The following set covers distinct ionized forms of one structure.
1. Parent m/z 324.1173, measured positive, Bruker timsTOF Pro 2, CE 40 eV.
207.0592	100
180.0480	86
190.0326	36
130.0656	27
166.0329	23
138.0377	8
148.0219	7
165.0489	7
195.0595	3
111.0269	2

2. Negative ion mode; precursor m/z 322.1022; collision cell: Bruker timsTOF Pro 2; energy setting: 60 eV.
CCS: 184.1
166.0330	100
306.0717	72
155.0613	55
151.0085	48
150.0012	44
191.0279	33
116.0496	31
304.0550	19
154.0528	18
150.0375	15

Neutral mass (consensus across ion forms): 323.1100 from 324.1173 as [M+H]+, 323.1095 from 322.1022 as [M-H]-
{"formula": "C18H17N3OS", "fragments": "from the [M+H]+ precursor, 207.0592 C10H11N2OS+, 190.0326 C10H8NOS+, 165.0489 C8H9N2S+, 130.0656 C9H8N+", "smiles": "s1c(C)c(CC)c2c(=O)[nH]c(Cc3c[nH]c4ccccc34)nc12"}
